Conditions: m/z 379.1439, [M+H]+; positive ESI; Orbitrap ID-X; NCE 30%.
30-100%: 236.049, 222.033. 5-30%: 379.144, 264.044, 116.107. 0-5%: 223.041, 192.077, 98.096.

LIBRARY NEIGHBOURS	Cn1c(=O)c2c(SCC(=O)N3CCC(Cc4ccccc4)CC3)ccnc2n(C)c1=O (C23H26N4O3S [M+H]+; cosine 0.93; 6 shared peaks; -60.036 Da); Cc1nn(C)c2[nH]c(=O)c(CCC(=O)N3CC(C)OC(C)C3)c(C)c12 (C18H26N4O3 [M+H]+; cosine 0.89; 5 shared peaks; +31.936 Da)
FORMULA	C17H22N4O4S
PRECURSOR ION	C17H23N4O4S+
FRAGMENTS	264.044 C11H10N3O3S+; 236.049 C10H10N3O2S+; 222.033 C9H8N3O2S+; 116.107 C6H14NO+
SMILES	CC1CN(C(=O)CSc2ccnc3c2c(=O)n(C)c(=O)n3C)CC(C)O1
